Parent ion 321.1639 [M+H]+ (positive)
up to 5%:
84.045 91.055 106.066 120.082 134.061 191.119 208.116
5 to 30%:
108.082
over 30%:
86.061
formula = C17H24N2O2S
fragments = 108.082 C7H10N+, 86.061 C4H8NO+, 84.045 C4H6NO+
smiles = O=C(Nc1cccc(CSC2CCCC2)c1)C1COCCN1
instrument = Bruker timsTOF Pro 2
collision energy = 40 eV
ccs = 179.4
